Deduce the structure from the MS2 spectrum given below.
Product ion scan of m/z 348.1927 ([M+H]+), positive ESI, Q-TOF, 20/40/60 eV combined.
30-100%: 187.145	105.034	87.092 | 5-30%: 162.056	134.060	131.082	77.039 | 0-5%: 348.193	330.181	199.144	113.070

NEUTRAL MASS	347.1845
FRAGMENTS	187.145 C9H19N2O2+; 162.056 C9H8NO2+; 105.034 C7H5O+; 87.092 C4H11N2+; 77.039 C6H5+
FORMULA	C18H25N3O4
RDBE	8
SMILES	O=C(OCC(C)C)N1CCN(C(=O)CNC(=O)c2ccccc2)CC1
